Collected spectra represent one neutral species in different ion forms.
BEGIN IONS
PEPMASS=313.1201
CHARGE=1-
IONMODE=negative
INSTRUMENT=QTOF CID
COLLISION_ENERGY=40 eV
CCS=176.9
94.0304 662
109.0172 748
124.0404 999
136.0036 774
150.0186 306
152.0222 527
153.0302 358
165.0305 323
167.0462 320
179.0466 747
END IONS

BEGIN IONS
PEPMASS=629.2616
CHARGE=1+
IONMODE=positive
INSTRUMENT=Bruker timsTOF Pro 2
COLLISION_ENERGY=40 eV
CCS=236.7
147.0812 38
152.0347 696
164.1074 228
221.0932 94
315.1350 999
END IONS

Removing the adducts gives 314.1274 from 313.1201 as [M-H]-, 314.1272 from 629.2616 as [2M+H]+.
1. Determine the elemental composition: C17H18N2O4
2. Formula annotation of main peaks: from the [M-H]- precursor, 179.0466 C8H7N2O3-, 136.0036 C6H2NO3-, 124.0404 C6H6NO2-, 109.0172 C5H3NO2-, 94.0304 C5H4NO-
3. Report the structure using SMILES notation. COc1cc(=O)[nH]cc1C(=O)N1CCCC1c1ccc(O)cc1
